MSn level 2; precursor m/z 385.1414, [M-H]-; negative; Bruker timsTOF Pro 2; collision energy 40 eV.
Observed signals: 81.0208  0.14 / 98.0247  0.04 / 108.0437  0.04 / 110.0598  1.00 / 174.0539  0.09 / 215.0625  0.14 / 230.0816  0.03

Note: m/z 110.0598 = C6H8NO-. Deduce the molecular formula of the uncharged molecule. C20H22N2O6. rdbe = 11. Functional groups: carboxylic acid; amide; lactam; methoxy; benzene ring; furan. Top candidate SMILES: COc1ccc(CN2CC(C(=O)NCc3cc(C(=O)O)c(C)o3)CC2=O)cc1.
